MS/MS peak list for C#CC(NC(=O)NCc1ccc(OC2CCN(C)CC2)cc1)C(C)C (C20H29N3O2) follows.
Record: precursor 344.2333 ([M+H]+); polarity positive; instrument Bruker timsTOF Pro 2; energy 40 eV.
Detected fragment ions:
large (above 30% of base peak): [98.097, 247.145]
medium (5-30%): [221.165, 344.234]
small (below 5%): [70.066, 192.139, 204.139]
CCS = 201.1
